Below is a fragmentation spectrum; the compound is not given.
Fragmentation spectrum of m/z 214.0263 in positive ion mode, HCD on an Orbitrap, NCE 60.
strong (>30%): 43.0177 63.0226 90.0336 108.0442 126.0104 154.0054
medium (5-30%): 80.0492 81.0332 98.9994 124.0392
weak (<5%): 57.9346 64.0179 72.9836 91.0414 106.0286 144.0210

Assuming [M+H]+, subtracting the adduct gives 214.0263 - 1.0073 = 213.0190 Da for the neutral.
Elemental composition C9H8ClNO3 (-1.2 ppm, RDBE 6), picked from 6 formulas within 5 ppm.
Proposed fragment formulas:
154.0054 C7H5ClNO+, loss of C2H4O2
126.0104 C6H5ClN+, loss of C3H4O3
108.0442 C6H6NO+, loss of C3H3ClO2
90.0336 C6H4N+, loss of C3H5ClO3
43.0177 C2H3O+, loss of C7H6ClNO2
What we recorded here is 2-(acetylamino)-3-chlorobenzoic acid, with formula C9H8ClNO3 and SMILES CC(=O)Nc1c(Cl)cccc1C(=O)O.
